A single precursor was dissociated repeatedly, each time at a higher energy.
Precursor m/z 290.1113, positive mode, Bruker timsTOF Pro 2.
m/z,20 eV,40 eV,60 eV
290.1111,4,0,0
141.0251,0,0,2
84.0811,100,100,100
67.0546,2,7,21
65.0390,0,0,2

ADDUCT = [M+H]+
FRAGMENTS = 84.0811 C5H10N+; 67.0546 C5H7+
FORMULA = C12H14F3N3O2
SMILES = O=c1[nH]cc(C(F)(F)F)cc1NC(=O)C1(N)CCCC1
